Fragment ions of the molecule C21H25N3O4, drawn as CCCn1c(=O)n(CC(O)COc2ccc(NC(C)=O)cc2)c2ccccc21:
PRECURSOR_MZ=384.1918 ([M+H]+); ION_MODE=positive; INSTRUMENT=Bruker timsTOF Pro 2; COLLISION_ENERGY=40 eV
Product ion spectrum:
large [30-100%] | 189.103 233.129
medium [5-30%] | 190.095 147.056 148.076 173.072 215.119 191.083 120.081 119.061 177.102
small [0-5%] | 135.056 130.066 134.048
Collision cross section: 184.1
